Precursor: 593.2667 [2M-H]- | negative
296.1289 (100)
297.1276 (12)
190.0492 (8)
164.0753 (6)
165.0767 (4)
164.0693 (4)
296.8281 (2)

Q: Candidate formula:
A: C18H19NO3
Q: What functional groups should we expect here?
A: carboxylic acid; amide; benzene ring
Q: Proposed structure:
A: Cc1ccc(CC(=O)Nc2ccc(CCC(=O)O)cc2)cc1
Q: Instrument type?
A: Bruker timsTOF Pro 2
Q: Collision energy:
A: 40 eV
Q: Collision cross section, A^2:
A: 234.9
